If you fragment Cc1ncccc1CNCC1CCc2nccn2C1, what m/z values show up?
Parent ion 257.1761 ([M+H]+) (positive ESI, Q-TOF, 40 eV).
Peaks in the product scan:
77.0389   3, 79.0541   6, 82.0524   3, 106.0656   100, 108.0808   2, 121.0770   6
122.0853   3, 123.0932   4, 135.0926   2, 152.1180   8, 257.1761   4
CCS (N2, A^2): 157.3
